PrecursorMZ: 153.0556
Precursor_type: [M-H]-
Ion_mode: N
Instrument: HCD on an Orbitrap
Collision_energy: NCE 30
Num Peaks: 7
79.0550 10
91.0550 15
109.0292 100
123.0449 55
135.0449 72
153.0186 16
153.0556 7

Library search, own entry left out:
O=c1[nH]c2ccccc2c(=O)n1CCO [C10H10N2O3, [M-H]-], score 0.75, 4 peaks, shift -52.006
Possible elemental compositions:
C6H12F2S (+0.6 ppm), C8H10O3 (-0.8 ppm), C3H11ClN4O (+4.8 ppm)
Elemental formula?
C8H10O3
